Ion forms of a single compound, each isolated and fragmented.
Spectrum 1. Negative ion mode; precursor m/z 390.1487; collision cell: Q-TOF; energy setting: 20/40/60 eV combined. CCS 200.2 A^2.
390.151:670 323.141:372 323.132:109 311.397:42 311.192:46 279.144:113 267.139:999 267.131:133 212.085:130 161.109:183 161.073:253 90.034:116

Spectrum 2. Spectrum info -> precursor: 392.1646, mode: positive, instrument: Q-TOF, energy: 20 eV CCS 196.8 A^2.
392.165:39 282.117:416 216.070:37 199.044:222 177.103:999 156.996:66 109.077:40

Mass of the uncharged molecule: 391.1560 from 390.1487 as [M-H]-, 391.1573 from 392.1646 as [M+H]+.
What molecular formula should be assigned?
C19H25N3O4S
Which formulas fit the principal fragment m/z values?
from the [M+H]+ precursor, 282.117 C14H20NO3S+; 199.044 C9H11O3S+; 177.103 C10H13N2O+; 156.996 C6H5O3S+; 109.077 C6H9N2+
Structure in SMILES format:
O=S(=O)(NC1(c2noc(C3CC3)n2)CCCC1)c1ccc(OC(C)C)cc1
